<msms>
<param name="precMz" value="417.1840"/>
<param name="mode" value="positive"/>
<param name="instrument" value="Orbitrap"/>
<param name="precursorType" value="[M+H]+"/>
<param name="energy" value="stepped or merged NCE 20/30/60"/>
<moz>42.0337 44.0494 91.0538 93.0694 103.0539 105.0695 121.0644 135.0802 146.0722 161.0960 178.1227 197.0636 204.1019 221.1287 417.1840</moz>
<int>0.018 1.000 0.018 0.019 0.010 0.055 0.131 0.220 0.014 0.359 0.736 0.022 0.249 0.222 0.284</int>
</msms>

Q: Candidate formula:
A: C22H28N2O4S
Q: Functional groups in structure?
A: methoxy, urea, benzene ring
Q: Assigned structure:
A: CCS(=O)(=O)c1ccc(C(C)NC(=O)N2CCCc3cc(OC)ccc3C2)cc1
